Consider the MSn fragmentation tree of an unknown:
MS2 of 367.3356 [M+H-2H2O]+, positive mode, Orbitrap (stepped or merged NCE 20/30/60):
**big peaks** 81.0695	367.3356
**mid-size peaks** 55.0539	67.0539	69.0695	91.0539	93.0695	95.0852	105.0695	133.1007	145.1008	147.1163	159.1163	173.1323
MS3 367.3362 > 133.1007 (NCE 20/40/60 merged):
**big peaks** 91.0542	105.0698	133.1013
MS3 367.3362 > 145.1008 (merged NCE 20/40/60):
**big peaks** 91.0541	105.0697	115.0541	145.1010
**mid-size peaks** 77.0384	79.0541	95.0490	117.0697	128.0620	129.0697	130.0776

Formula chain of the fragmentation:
C27H43+ -(C17H30)-> C10H13+
C27H43+ -(C16H30)-> C11H13+
formula	C27H46O2
class	Lipids and lipid-like molecules / Steroids and steroid derivatives
smiles	CC(C)CCCC(C)C1CCC2C3C(O)C=C4CC(O)CCC4(C)C3CCC12C
name	7alpha-Hydroxycholesterol
